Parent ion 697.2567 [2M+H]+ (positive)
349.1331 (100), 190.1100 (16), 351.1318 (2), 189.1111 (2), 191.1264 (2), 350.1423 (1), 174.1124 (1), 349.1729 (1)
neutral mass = 348.1256
formula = C16H20N4O3S
fragments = 349.1331 C16H21N4O3S+
groups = amide; aniline nitrogen; sulfonamide; benzene ring; pyrazole
smiles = CCn1cc(S(=O)(=O)N2CCCc3cccc(NC(C)=O)c32)cn1
name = N-{1-[(1-ethyl-1H-pyrazol-4-yl)sulfonyl]-1,2,3,4-tetrahydroquinolin-8-yl}acetamide
instrument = Bruker timsTOF Pro 2
collision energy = 20 eV
ccs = 261.0
